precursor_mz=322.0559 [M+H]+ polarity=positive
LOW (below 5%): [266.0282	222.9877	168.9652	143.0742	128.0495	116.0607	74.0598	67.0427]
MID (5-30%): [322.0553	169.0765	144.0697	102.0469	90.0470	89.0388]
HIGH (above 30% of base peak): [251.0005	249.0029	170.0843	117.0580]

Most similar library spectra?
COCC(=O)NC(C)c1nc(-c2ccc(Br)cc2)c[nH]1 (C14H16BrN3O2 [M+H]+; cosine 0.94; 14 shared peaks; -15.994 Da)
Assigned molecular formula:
C14H16BrN3O
SMILES:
c1cc(-c2c[nH]c(C(C)NC(=O)CC)n2)ccc1Br
MS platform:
Bruker timsTOF Pro 2
Which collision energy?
stepped 20/40/60 eV
CCS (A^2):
170.5
